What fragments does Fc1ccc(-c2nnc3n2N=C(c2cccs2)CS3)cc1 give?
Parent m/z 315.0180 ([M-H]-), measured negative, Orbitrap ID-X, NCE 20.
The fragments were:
56.980;28
178.012;22
193.984;41
206.018;100
315.017;36
